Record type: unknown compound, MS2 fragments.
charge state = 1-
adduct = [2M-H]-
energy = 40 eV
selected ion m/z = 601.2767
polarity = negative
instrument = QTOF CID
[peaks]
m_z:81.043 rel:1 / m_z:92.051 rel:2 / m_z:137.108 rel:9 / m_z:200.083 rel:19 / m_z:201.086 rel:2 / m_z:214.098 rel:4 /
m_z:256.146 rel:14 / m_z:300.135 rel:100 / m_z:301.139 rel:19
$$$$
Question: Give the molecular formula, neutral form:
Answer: C16H19N3O3
Question: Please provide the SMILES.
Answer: Cc1c(C(=O)Nc2cccc(C(=O)O)c2)cnn1CC(C)C
